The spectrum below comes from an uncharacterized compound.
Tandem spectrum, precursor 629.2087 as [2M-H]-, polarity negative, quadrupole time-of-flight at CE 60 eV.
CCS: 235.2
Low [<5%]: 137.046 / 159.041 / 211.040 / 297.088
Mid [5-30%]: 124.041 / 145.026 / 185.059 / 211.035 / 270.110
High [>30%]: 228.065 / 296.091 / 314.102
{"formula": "C15H16F3NO3", "rdbe": "7", "groups": "carboxylic acid; amide; benzene ring; trifluoromethyl", "smiles": "O=C(O)CCCNC(=O)C1CC1c1ccccc1C(F)(F)F"}
